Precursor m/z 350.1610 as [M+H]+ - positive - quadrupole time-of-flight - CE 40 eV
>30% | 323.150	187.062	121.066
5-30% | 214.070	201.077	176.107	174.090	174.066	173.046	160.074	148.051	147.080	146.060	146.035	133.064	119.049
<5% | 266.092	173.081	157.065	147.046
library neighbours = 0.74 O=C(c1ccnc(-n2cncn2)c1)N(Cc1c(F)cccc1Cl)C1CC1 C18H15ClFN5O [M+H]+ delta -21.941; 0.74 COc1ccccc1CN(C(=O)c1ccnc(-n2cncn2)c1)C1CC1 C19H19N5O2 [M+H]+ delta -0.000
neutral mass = 349.1539
formula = C19H19N5O2
fragments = 214.070 C10H8N5O+, 187.062 C9H7N4O+, 176.107 C11H14NO+, 147.080 C10H11O+, 146.060 C9H8NO+, 133.064 C9H9O+, 121.066 C8H9O+, 119.049 C8H7O+
groups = amide, methoxy, benzene ring, pyridine
smiles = c1(C(=O)N(Cc2ccc(OC)cc2)C2CC2)ccc(-n2cncn2)nc1
name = N-cyclopropyl-N-[(4-methoxyphenyl)methyl]-6-(1H-1,2,4-triazol-1-yl)pyridine-3-carboxamide
